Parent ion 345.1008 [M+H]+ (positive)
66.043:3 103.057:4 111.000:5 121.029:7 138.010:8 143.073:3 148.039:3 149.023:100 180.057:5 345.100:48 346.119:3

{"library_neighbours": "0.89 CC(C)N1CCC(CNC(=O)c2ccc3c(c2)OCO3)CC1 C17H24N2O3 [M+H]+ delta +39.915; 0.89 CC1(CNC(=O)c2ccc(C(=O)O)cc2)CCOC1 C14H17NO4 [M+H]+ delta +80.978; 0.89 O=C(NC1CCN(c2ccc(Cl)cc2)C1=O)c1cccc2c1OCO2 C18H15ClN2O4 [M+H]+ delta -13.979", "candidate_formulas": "C18H17ClN2O3 (+2.2 ppm), C11H20O12 (-5.7 ppm), C8H12F4N8O3 (-9.7 ppm); 94 CHNOPSFCl formulas within 10 ppm", "formula": "C18H17ClN2O3", "fragments": "180.057 C10H11ClN+; 149.023 C8H5O3+; 138.010 C7H5ClN+; 121.029 C7H5O2+; 111.000 C6H4Cl+", "groups": "amide, aniline nitrogen, benzene ring, pyrrolidine, aryl chloride", "smiles": "O=C(NC1CCN(c2cccc(Cl)c2)C1)c1cccc2c1OCO2", "instrument": "Bruker timsTOF Pro 2", "collision_energy": "stepped 20/40/60 eV", "ccs": "172.3"}
